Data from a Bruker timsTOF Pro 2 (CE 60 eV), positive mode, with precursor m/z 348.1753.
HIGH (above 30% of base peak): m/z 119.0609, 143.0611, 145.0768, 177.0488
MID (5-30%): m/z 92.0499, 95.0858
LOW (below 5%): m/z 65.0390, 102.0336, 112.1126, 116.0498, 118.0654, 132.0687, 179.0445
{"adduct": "[M+H]+", "formula": "C18H25N3O2S", "name": "2-{[1-(1H-1,3-benzodiazol-2-yl)ethyl]sulfanyl}-N-[(1-hydroxycyclohexyl)methyl]acetamide", "smiles": "CC(SCC(=O)NCC1(O)CCCCC1)c1nc2ccccc2[nH]1"}
